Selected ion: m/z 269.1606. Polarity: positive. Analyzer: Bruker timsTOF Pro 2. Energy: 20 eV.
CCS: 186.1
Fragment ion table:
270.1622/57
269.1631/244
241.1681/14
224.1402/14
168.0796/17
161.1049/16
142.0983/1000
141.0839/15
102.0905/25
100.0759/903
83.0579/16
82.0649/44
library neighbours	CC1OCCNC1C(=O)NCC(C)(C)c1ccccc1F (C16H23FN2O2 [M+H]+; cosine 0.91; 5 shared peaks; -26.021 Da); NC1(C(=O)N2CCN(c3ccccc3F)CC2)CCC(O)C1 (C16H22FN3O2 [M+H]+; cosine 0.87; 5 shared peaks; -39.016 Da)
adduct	[M+H]+
formula	C12H20N4O3
precursor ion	C12H21N4O3+
fragments	142.0983 C6H12N3O+; 100.0759 C5H10NO+; 82.0649 C5H8N+
name	(2R,3S)-N-[1-(2-methoxyethyl)-1H-pyrazol-4-yl]-2-methylmorpholine-3-carboxamide
smiles	C1CNC(C(=O)Nc2cnn(CCOC)c2)C(C)O1
